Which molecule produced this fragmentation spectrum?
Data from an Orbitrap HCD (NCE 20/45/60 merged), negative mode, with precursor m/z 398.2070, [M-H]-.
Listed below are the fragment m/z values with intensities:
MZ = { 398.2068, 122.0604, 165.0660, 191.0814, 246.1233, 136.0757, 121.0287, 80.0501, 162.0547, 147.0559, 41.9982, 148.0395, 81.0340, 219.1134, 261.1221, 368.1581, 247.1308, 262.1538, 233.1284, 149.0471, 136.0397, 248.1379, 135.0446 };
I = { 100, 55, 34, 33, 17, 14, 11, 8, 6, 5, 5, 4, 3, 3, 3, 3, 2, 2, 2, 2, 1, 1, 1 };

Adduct [M-H]- -> M = 398.2070 + 1.0073 = 399.2143 Da
5 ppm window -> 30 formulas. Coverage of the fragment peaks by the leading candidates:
C15H26FN9O3 0.0 ppm, 100%
C16H30N7O3P -1.2 ppm, 100%
C18H25N9O2 +2.9 ppm, 100%
C22H29N3O4 -3.8 ppm, 100%
The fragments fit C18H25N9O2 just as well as C22H29N3O4, but the true formula is C22H29N3O4 (-3.8 ppm, RDBE 10).
Main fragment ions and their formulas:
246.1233 C13H16N3O2-, loss of C9H12O2
191.0814 C10H11N2O2-, loss of C12H17NO2
165.0660 C8H9N2O2-, loss of C14H19NO2
162.0547 C9H8NO2-, loss of C13H20N2O2
147.0559 C8H7N2O-, loss of C14H21NO3
136.0757 C8H10NO-, loss of C14H18N2O3
122.0604 C7H8NO-, loss of C15H20N2O3
121.0287 C7H5O2-, loss of C15H23N3O2
80.0501 C5H6N-, loss of C17H22N2O4
Annotation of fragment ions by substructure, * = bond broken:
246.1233 *N1CCC(NC(=O)c2c(C)cc(C)[nH]c2=O)CC1
165.0660 *NC(=O)c1c(C)cc(C)[nH]c1=O
162.0547 *N(*)Cc1ccc(OC)c(OC)c1
122.0604 *c1c(C)cc(C)[nH]c1=O
Annotated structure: EiM08-38956 (C22H29N3O4), COc1ccc(CN2CCC(NC(=O)c3c(C)cc(C)[nH]c3=O)CC2)cc1OC
